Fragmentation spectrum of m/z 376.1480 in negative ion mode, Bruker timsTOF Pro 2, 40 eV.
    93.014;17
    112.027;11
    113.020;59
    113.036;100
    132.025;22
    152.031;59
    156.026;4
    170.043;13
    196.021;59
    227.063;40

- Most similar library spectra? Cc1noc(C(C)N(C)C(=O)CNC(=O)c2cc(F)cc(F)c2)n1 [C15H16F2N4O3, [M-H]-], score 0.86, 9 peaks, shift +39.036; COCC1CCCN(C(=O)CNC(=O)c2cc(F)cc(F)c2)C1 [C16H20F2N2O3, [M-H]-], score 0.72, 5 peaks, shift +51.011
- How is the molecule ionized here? [M-H]-
- Formula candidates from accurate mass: C19H21F2N3O3 (+0.5 ppm), C11H25F2N5O5S (+2.2 ppm), C13H26ClF2N3O5 (+6.3 ppm); 92 CHNOPSFCl formulas within 10 ppm
- Which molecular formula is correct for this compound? C19H21F2N3O3
- How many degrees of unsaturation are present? 10
- Top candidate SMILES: COc1c(C)cnc(CN(C)C(=O)CNC(=O)c2cc(F)cc(F)c2)c1C
- What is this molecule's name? 2-[(3,5-difluorophenyl)formamido]-N-[(4-methoxy-3,5-dimethylpyridin-2-yl)methyl]-N-methylacetamide
